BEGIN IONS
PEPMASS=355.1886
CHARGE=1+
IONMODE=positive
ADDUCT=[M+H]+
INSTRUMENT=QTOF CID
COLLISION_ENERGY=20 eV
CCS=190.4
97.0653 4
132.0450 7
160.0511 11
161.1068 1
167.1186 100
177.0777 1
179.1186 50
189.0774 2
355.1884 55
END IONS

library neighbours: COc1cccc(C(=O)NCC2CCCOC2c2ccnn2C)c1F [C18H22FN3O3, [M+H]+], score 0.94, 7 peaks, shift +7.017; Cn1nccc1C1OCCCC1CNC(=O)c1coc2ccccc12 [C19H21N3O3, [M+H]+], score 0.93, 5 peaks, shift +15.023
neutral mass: 354.1804
formula: C18H22N6O2
smiles: Cn1nccc1C1OCCCC1CNC(=O)c1ccc2nnn(C)c2c1
